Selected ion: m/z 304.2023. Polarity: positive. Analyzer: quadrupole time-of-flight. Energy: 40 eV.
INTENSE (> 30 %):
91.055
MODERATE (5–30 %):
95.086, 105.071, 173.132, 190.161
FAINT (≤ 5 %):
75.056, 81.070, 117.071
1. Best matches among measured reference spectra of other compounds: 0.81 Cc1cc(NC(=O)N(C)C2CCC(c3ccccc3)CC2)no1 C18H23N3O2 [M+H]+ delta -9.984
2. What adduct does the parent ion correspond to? [M+H]+
3. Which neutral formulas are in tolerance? C17H25N3O2 (+1.1 ppm), C15H24F3N3 (+9.2 ppm), C14H29N3O2S (-10.0 ppm); 11 CHNOPSFCl formulas within 10 ppm
4. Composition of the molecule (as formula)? C17H25N3O2
5. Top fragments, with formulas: 190.161 C13H20N+, 173.132 C13H17+, 105.071 C8H9+, 95.086 C7H11+, 91.055 C7H7+
6. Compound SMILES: C(c1ccccc1)C1(CNC(=O)CNC(=O)NC)CCCC1
7. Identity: N-[(1-benzylcyclopentyl)methyl]-2-[(methylcarbamoyl)amino]acetamide
